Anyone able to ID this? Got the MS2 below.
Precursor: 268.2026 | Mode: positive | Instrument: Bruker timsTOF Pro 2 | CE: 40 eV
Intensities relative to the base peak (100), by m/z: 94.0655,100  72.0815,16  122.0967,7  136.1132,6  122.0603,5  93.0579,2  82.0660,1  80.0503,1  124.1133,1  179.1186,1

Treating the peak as [M+H]+ leaves a neutral of 268.2026 - 1.0073 = 267.1953 Da.
5 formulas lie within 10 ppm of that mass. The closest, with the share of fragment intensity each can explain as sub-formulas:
C11H26FN3O3 -1.9 ppm, 16%
C14H25N3O2 +2.4 ppm, 100%
C9H26ClN7 +5.6 ppm, 15%
C7H22FN9O +8.2 ppm, 24%
The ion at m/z 124.1133 discriminates the candidates: C14H25N3O2 gives C8H14N+, while C7H22FN9O offers no subformula.
Preferred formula C14H25N3O2 -- +2.4 ppm, RDBE 4, strongest fragment support.
Which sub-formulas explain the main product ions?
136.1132 C9H14N+, loss of C5H12N2O2
122.0967 C8H12N+, loss of C6H14N2O2
122.0603 C7H8NO+, loss of C7H18N2O
94.0655 C6H8N+, loss of C8H18N2O2
72.0815 C4H10N+, loss of C10H16N2O2
Annotated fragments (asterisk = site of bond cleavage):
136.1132 *C(C)CCc1cccn1C
94.0655 *Cc1cccn1C
Assigned: 3-(2-hydroxy-2-methylpropyl)-1-[4-(1-methyl-1H-pyrrol-2-yl)butan-2-yl]urea / C14H25N3O2 / CC(CCc1cccn1C)NC(=O)NCC(C)(C)O
